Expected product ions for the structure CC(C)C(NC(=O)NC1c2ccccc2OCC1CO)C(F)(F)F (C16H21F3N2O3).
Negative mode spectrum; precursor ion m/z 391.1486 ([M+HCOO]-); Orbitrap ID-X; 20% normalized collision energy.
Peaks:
strong (>30%): 204.066 345.143
medium (5-30%): 148.040 178.087 305.130 325.137
weak (<5%): 44.014 44.998 148.076
